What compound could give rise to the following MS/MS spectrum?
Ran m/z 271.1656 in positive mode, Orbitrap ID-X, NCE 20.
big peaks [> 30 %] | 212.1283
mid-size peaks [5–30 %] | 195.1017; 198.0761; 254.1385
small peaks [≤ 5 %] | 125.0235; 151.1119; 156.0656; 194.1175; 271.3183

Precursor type [M+NH4]+; M(neutral) = 271.1656 - 18.0338 = 253.1318 Da.
Only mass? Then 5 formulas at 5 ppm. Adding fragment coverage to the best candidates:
C13H19NO4 +1.4 ppm, 100%
C11H21F2NOS +2.3 ppm, 98%
C14H15N5 -3.8 ppm, 0%
C8H20ClN5O2 +4.8 ppm, 24%
The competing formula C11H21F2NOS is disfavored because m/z 194.1175, explained by C13H19NO4 as C11H16NO2+, is not a subformula ion of it.
Result: C13H19NO4 explains the most MS/MS signal at +1.4 ppm, RDBE 5.
Going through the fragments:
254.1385 C13H20NO4+, loss of ammonia from the adduct (H3N)
212.1283 C11H18NO3+, loss of C2H5NO
198.0761 C9H12NO4+, loss of C4H11N
195.1017 C11H15O3+, loss of C2H8N2O
125.0235 C6H5O3+, loss of C7H18N2O
For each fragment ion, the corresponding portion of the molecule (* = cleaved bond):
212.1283 *NC(c1cc(OC)cc(=O)o1)C(C)CC
198.0761 *C(NC(C)=O)c1cc(OC)cc(=O)o1
195.1017 *C(c1cc(OC)cc(=O)o1)C(C)CC
125.0235 *c1cc(OC)cc(=O)o1
Identification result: Campyrone A (C13H19NO4) with SMILES CCC(C)C(NC(C)=O)c1cc(OC)cc(=O)o1.
Which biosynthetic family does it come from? Polyketides / Cyclic polyketides
